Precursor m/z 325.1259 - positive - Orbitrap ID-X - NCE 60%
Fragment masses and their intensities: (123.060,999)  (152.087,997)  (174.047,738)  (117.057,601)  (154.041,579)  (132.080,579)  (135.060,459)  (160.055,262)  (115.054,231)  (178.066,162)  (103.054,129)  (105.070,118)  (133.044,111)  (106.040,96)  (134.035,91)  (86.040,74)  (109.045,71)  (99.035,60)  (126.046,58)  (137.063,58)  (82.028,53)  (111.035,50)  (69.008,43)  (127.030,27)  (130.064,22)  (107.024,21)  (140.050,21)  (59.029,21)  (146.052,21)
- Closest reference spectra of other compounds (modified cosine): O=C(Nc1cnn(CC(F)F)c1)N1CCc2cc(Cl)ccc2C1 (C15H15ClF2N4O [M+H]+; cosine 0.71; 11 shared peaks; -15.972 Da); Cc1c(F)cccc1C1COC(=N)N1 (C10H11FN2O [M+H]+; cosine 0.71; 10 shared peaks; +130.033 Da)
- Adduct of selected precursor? [M+H]+
- Identify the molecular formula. C15H15F3N4O
- Annotated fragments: 174.047 C6H6F2N3O+; 160.055 C10H7FN+; 154.041 C6H5FN3O+; 152.087 C9H11FN+; 135.060 C9H8F+; 132.080 C9H10N+; 123.060 C8H8F+; 115.054 C9H7+
- 2D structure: O=C(Nc1ccn(CC(F)F)n1)N1CCc2cc(F)ccc2C1
